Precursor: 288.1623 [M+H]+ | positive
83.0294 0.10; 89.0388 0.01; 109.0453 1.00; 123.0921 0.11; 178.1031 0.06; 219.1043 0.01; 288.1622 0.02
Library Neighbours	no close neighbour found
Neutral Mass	287.1546
Formula	C15H18FN5
Fragments	178.1031 C11H13FN+; 109.0453 C7H6F+
Smiles	Fc1ccc(CN(Cc2nnnn2C2CC2)C2CC2)cc1
Instrument	Bruker timsTOF Pro 2
Collision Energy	20/40/60 eV combined
Ccs	165.9
